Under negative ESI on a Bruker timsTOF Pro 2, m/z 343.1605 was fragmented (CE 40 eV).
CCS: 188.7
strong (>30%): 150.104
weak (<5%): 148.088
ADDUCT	[M-H]-
NEUTRAL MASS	344.1671
FORMULA	C18H24N4OS
GROUPS	urea, thioether, benzene ring, piperidine, imidazole
SMILES	CSc1ccc(C(C)NC(=O)N2CCCCC2c2ncc[nH]2)cc1
